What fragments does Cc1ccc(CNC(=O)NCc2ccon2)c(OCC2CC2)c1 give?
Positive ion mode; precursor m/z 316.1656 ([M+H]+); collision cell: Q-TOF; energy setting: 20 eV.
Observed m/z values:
84.0444 10 C4H6NO+
99.0554 91 C4H7N2O+
108.0811 6 C7H10N+
111.0554 11
121.0650 100 C8H9O+
124.0756 5
125.0349 4 C5H5N2O2+
133.0651 16 C9H9O+
136.0759 11 C8H10NO+
142.0613 35 C5H8N3O2+
147.0809 22 C10H11O+
153.1024 45 C8H13N2O+
175.1120 74 C12H15O+
179.0821 48 C9H11N2O2+
196.1083 77
316.1654 44 C17H22N3O3+
CCS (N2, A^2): 175.4
